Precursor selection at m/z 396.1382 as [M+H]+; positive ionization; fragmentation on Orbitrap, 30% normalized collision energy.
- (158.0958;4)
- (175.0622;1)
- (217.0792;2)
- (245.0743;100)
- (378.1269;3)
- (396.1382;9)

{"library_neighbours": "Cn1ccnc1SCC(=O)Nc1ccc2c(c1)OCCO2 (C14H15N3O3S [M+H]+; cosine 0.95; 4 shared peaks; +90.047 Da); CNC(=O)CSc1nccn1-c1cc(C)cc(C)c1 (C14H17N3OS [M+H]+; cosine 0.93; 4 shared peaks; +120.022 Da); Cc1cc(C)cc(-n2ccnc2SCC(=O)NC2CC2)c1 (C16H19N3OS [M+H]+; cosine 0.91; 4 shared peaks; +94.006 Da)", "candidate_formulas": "C10H26FN5O6S2 (+0.2 ppm), C21H21N3O3S (+1.4 ppm), C12H22ClN7O6 (-2.7 ppm), C20H26ClNO3S (-3.2 ppm), C16H22ClN7OS (+3.6 ppm); 70 CHNOPSFCl formulas within 5 ppm", "formula": "C21H21N3O3S", "precursor_ion": "C21H22N3O3S+", "smiles": "Cc1cccc(-n2ccnc2SCC(=O)Nc2ccc3c(c2)OCCO3)c1C"}
